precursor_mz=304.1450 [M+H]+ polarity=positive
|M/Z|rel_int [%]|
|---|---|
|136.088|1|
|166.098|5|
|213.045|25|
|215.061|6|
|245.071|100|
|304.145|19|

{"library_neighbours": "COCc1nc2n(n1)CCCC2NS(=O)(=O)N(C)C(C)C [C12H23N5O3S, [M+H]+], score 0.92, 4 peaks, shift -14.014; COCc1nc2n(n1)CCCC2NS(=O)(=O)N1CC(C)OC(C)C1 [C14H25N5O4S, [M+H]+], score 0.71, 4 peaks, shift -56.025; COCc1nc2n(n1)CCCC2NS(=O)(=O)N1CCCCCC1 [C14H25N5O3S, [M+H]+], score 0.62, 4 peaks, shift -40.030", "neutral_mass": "303.1365", "candidate_formulas": "C11H21N5O3S (+4.0 ppm), C14H23FNO3P (-7.4 ppm), C13H22ClN3O3 (+9.1 ppm); 29 CHNOPSFCl formulas within 10 ppm", "formula": "C11H21N5O3S", "precursor_ion": "C11H22N5O3S+", "rdbe": "4", "groups": "methoxy; sulfonamide", "smiles": "CCN(C)S(=O)(=O)NC1CCCn2nc(COC)nc21", "instrument": "Bruker timsTOF Pro 2", "collision_energy": "20 eV", "ccs": "165.5"}
